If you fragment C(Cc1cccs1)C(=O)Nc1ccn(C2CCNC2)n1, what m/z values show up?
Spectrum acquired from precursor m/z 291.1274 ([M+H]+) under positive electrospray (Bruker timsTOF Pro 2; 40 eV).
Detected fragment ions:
# Big peaks
70.066 [C4H8N+] / 84.056 [C3H6N3+] / 97.011 [C5H5S+] / 204.059 [C10H10N3S+]
# Mid-size peaks
68.050 [C4H6N+] / 94.040 [C4H4N3+] / 111.027 [C6H7S+] / 120.056 [C6H6N3+] / 124.088 [C6H10N3+] / 153.114 [C7H13N4+] / 222.070 [C10H12N3OS+]
# Small peaks
137.042 / 170.073 / 273.118 [C14H17N4S+] / 291.127 [C14H19N4OS+]
